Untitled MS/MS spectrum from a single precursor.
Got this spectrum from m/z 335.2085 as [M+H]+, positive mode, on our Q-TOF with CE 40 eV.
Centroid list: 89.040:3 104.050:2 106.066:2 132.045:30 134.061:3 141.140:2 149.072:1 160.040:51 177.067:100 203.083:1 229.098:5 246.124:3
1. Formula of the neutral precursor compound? C17H26N4O3
2. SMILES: CC(C)(O)CN1CCN(C(=O)c2ccc(CNC(N)=O)cc2)CC1
